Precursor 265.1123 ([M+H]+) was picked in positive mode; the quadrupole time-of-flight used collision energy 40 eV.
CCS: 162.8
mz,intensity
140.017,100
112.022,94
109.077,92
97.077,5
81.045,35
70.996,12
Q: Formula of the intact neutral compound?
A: C12H16N4OS
Q: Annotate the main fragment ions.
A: 140.017 C6H6NOS+, 112.022 C5H6NS+, 109.077 C6H9N2+, 97.077 C5H9N2+, 81.045 C4H5N2+
Q: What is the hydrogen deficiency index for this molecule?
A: 7
Q: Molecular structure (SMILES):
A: c1(C(=O)NCc2nccn2CC)sc(C)nc1C
